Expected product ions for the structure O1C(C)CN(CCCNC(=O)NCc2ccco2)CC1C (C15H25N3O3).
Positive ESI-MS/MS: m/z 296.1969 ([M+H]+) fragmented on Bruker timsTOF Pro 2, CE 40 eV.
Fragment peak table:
s, > 30 %	81.0346 [C5H5O+], 199.1451 [C10H19N2O2+]
m, 5–30 %	181.0982 [C9H13N2O2+], 128.1080 [C7H14NO+], 156.1390 [C9H18NO+], 141.1032 [C7H13N2O+], 181.1344 [C10H17N2O+], 130.1231 [C7H16NO+]
w, ≤ 5 %	98.0972 [C6H12N+], 113.0717 [C5H9N2O+], 173.1656 [C9H21N2O+]
